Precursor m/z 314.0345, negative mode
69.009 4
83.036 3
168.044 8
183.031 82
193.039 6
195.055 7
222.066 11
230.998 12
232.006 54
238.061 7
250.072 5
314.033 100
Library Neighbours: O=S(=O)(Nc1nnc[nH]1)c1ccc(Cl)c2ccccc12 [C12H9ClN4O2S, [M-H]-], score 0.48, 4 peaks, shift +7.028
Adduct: [M-H]-
Neutral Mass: 315.0426
Formula: C13H9N5O3S
Fragments: 232.006 C11H6NO3S-
Groups: lactam, sulfonamide, benzene ring
Smiles: O=C1Nc2ccc(S(=O)(=O)Nc3ncn[nH]3)c3cccc1c23
Instrument: Orbitrap ID-X
Collision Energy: NCE 20%
